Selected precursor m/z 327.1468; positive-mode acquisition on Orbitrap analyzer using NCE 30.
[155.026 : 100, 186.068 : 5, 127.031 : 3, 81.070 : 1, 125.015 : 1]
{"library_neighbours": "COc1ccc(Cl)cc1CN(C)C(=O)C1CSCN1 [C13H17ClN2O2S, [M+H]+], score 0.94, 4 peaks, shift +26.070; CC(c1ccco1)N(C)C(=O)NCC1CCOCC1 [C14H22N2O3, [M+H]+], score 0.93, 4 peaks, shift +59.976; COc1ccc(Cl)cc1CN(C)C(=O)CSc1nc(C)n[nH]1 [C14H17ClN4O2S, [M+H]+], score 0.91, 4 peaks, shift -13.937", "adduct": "[M+H]+", "neutral_mass": "326.1397", "formula": "C16H23ClN2O3", "fragments": "186.068 C9H13ClNO+; 155.026 C8H8ClO+", "groups": "methoxy, urea, benzene ring, aryl chloride", "smiles": "COc1ccc(Cl)cc1CN(C)C(=O)NC1CCCOCC1"}
